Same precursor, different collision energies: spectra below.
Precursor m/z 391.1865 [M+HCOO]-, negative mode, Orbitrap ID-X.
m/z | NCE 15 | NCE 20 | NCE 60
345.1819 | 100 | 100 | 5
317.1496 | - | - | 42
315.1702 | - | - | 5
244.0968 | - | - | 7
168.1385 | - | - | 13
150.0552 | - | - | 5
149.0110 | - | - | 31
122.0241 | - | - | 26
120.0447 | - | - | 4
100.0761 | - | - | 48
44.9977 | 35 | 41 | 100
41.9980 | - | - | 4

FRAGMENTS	345.1819 C19H25N2O4-; 317.1496 C17H21N2O4-; 168.1385 C10H18NO-; 149.0110 C7H3NO3-; 122.0241 C6H4NO2-; 100.0761 C5H10NO-
FORMULA	C19H26N2O4
SMILES	CC(C)(C)C(=O)N1CCC(C(=O)Nc2ccc3c(c2)OCCO3)CC1
